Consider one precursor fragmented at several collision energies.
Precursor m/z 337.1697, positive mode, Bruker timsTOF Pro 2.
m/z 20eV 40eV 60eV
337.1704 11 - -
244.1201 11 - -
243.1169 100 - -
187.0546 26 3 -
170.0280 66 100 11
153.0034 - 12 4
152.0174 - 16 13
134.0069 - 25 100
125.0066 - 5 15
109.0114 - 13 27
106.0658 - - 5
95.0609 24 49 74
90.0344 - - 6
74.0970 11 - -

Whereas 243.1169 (C11H19N2O2S+) is the most intense fragment under gentle conditions, 134.0069 (C7H4NS+) prevails under harsh ones.
Which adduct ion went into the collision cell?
[M+H]+
Deduce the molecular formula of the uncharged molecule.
C16H24N4O2S
Q: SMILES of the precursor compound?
O=S(=O)(NC(C)(C)C)c1ccccc1CNCc1c[nH]nc1C
What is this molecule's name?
N-tert-butyl-2-({[(3-methyl-1H-pyrazol-4-yl)methyl]amino}methyl)benzene-1-sulfonamide
